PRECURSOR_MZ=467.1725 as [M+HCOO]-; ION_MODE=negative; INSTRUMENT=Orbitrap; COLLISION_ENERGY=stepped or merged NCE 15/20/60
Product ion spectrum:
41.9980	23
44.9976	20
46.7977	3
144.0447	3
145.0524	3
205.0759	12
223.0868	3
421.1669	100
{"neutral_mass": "422.1743", "precursor_ion": "C27H23N4O4-", "fragments": "421.1669 C26H21N4O2-; 41.9980 CNO-", "neutral_losses": "CH2O2 (formic acid from the adduct) to 421.1669", "diagnostic_ions": "41.9980 = cyanate", "formula": "C26H22N4O2", "rdbe": "18", "class": "Organoheterocyclic compounds > Quinolines and derivatives", "groups": "amide, methoxy, benzene ring, pyridine, indole", "smiles": "COc1ccc2[nH]cc(CCNC(=O)c3cc(-c4ccccn4)nc4ccccc34)c2c1", "name": "N-[2-(5-METHOXY-1H-INDOL-3-YL)ETHYL]-2-(PYRIDIN-2-YL)QUINOLINE-4-CARBOXAMIDE"}
